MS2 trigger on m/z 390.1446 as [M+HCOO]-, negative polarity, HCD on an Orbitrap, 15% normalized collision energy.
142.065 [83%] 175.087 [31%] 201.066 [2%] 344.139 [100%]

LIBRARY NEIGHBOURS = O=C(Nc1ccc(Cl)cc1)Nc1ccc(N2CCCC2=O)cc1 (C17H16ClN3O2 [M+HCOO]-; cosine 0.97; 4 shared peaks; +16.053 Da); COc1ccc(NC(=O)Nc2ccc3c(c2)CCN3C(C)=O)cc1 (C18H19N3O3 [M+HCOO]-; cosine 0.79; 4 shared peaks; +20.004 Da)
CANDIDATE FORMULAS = C15H30Cl2FNS (+1.1 ppm), C16H20ClN7 (-1.4 ppm), C13H23N5O4S (-2.0 ppm), C21H19N3O2 (-3.9 ppm); 30 CHNOPSFCl formulas within 5 ppm
FORMULA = C21H19N3O2
FRAGMENTS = 344.139 C21H18N3O2-, 175.087 C10H11N2O-, 142.065 C10H8N-
NEUTRAL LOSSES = CH2O2 (formic acid from the adduct) to 344.139
SMILES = N1(C(C)=O)CCc2cc(NC(=O)Nc3cccc4ccccc34)ccc21
